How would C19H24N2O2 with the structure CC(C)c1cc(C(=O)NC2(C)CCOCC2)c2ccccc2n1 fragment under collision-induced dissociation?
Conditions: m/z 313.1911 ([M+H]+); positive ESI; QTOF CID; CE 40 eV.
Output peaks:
313.191 6 C19H25N2O2+
215.118 100 C13H15N2O+
200.095 26 C12H12N2O+
199.087 9 C12H11N2O+
